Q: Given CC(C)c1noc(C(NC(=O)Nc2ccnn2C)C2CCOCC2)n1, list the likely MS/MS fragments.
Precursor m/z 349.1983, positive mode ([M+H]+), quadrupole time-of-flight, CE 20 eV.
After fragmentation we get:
| m/z | rel. int. |
|---|---|
| 97.0652 | 2 |
| 114.0918 | 18 |
| 124.0511 | 100 |
| 226.1557 | 12 |
Collision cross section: 188.8
